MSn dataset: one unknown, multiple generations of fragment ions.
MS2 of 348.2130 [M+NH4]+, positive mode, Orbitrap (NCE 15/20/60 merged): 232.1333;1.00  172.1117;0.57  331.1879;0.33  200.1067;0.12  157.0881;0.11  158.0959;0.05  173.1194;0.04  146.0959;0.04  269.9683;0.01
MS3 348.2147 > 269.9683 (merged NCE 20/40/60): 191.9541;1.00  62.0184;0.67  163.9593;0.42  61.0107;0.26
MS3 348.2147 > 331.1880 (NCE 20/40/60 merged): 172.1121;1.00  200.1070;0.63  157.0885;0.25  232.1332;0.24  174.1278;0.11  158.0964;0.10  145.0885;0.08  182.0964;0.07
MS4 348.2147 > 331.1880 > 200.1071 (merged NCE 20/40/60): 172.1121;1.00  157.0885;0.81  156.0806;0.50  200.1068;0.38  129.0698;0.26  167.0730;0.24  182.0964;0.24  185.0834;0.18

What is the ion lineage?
C16H26N7O2+ -(H3N)-> C16H23N6O2+ -(C3H9N5O)-> C13H14NO+
Formula: C16H22N6O2
Smiles: COC(=O)N1CCCC(Nc2nnn(C)n2)c2cc(C)cc(C)c21
